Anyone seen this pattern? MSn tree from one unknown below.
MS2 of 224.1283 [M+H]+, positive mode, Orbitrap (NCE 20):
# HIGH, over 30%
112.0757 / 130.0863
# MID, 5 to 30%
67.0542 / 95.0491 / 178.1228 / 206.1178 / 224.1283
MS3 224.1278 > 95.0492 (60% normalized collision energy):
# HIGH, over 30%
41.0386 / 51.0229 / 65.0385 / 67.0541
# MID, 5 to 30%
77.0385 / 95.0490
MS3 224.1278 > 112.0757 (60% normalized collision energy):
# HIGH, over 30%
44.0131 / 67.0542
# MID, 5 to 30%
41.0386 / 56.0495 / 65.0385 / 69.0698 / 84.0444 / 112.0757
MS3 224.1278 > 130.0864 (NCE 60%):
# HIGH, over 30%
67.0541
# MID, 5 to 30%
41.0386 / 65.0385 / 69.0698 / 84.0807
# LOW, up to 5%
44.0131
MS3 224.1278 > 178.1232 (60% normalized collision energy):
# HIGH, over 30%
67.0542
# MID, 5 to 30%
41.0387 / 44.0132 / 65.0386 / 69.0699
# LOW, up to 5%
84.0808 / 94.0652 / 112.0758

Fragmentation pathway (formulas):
C12H18NO3+ -(C6H11NO2)-> C6H7O+
C12H18NO3+ -(C6H8O2)-> C6H10NO+
C12H18NO3+ -(C6H6O)-> C6H12NO2+
C12H18NO3+ -(CH2O2)-> C11H16NO+
Q: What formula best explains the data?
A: C12H17NO3
Q: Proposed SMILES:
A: C1(C(=O)O)CCC(NC(=O)C2CC=CC2)C1
